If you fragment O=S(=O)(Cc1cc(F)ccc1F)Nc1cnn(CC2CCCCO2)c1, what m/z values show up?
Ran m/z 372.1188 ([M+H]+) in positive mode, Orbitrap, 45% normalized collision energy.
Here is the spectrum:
43.018 47
79.054 21
81.069 100
83.048 9
84.056 9
85.064 41
96.055 89
97.064 10
99.080 35
108.020 9
126.091 31
127.035 49
180.113 39
181.121 50
274.045 15
372.119 11
